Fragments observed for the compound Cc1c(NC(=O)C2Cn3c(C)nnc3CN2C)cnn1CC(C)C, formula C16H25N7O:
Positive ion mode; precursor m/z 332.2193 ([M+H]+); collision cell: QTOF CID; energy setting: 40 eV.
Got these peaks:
+ [≤ 5 %]: 166.1336 [C9H16N3+] | ++ [5–30 %]: 152.0823 [C7H10N3O+] / 110.0722 [C5H8N3+] / 125.0830 [C5H9N4+] / 179.0937 [C8H11N4O+] / 84.0564 [C3H6N3+] / 96.0566 [C4H6N3+] / 332.2198 [C16H26N7O+] / 178.1350 [C10H16N3+] / 122.0721 [C6H8N3+] / 208.1453 [C11H18N3O+] | +++ [> 30 %]: 151.0987 [C7H11N4+]
